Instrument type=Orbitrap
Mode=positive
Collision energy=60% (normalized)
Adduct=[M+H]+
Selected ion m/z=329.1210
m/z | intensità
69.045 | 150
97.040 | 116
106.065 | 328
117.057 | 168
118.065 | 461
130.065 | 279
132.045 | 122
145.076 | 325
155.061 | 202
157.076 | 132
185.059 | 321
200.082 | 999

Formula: C17H14F2N4O
Smiles: Cn1ncc(NC(=O)Nc2ccc(F)cc2F)c1-c1ccccc1
